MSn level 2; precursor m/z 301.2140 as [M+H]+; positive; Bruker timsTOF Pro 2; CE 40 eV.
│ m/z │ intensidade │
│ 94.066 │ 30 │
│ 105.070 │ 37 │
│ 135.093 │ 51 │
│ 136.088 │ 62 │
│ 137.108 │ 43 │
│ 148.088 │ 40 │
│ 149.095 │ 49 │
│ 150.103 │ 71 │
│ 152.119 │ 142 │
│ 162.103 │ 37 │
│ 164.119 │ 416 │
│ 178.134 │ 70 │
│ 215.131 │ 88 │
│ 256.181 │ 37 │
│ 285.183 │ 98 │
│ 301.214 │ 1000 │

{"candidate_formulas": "C18H27F3 (+0.8 ppm), C16H24N6 (+1.6 ppm), C10H26F2N6O2 (-6.0 ppm), C20H28O2 (-7.4 ppm); 9 CHNOPSFCl formulas within 10 ppm", "formula": "C16H24N6", "smiles": "Cc1cc(N2CCC(c3cc(N)[nH]n3)CC2)nc(C(C)C)n1"}
